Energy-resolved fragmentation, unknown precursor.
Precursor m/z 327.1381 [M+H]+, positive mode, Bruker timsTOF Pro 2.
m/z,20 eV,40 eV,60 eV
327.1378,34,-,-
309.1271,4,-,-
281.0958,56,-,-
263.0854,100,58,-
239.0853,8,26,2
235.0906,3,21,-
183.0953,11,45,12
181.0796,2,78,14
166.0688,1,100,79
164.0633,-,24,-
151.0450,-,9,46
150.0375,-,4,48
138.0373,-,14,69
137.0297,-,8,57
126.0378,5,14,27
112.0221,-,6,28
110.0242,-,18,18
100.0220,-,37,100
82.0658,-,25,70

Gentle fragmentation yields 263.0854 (C13H15N2O2S+) as the main ion, while stronger fragmentation makes 100.0220 (C4H6NS+) the main ion.
formula: C15H22N2O4S
name: ethyl 3-hydroxy-4-[4-(4-methyl-1,3-thiazol-2-yl)piperidin-1-yl]-4-oxobutanoate
smiles: CCOC(=O)CC(O)C(=O)N1CCC(c2nc(C)cs2)CC1
